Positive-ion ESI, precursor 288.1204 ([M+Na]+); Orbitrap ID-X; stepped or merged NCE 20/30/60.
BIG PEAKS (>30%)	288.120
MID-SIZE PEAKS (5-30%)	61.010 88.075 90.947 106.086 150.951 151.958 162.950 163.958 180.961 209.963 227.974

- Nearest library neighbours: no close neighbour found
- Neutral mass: 265.1314
- Which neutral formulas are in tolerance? C14H19NO4 (-0.9 ppm), C9H20ClN5O2 (+2.4 ppm), C7H16FN7O3 (+5.0 ppm); 7 CHNOPSFCl formulas within 5 ppm
- Which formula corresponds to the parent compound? C14H19NO4
- Give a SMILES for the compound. N(C(=O)c1ccoc1C)C1CCCCCC1C(=O)O
